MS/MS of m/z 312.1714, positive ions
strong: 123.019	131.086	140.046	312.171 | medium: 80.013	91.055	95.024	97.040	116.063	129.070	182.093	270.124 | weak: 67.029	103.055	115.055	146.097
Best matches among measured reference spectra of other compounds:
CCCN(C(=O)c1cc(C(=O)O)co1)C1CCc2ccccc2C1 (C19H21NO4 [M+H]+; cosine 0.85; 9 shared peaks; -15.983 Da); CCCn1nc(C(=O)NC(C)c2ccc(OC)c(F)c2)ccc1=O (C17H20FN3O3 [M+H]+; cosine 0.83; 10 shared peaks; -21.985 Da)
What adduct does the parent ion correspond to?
[M+H]+
Computed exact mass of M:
311.1634
Which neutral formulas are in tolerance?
C12H27Cl2N5 (-0.7 ppm), C9H23FN7O2P (+2.0 ppm), C18H21N3O2 (+2.4 ppm), C13H22ClN7 (+5.1 ppm), C13H27FNO4P (-6.6 ppm); 24 CHNOPSFCl formulas within 10 ppm
Provide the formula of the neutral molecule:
C18H21N3O2
Parent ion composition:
C18H22N3O2+
Assigned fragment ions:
140.046 C5H6N3O2+; 131.086 C10H11+; 123.019 C5H3N2O2+; 91.055 C7H7+; 80.013 C4H2NO+
Are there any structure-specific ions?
91.055 = benzyl/tropylium
Candidate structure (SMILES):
CCCn1nc(C(=O)NC2CCCc3ccccc32)ccc1=O
Instrument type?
Bruker timsTOF Pro 2
CE:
stepped 20/40/60 eV
Collision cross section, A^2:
182.2
